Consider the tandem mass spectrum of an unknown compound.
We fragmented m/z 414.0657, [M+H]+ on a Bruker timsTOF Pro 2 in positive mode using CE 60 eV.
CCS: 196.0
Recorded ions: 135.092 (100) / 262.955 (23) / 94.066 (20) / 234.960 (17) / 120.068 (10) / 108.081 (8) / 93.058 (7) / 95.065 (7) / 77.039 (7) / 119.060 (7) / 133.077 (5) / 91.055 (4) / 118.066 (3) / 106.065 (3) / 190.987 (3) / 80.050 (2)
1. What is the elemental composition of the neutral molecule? C18H15ClF3N3OS
2. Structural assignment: Cn1ncc2c1CCCC2NC(=O)c1sc2cc(C(F)(F)F)ccc2c1Cl
